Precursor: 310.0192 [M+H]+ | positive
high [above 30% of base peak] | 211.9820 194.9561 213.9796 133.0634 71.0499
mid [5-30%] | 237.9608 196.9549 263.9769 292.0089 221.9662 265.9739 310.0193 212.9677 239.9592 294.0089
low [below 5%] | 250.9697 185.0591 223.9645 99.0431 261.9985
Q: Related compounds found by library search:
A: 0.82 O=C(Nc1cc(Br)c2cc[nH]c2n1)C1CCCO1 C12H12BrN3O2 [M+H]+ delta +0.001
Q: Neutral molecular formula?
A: C12H12BrN3O2
Q: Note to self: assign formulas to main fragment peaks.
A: 292.0089 C12H11BrN3O+, 263.9769 C10H7BrN3O+, 237.9608 C8H5BrN3O+, 221.9662 C8H5BrN3+, 211.9820 C7H7BrN3+, 194.9561 C7H4BrN2+, 99.0431 C5H7O2+, 71.0499 C4H7O+
Q: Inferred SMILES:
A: c1c[nH]c2cnc(NC(=O)C3CCCO3)c(Br)c12
Q: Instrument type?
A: Bruker timsTOF Pro 2
Q: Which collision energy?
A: 40 eV
Q: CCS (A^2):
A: 157.1
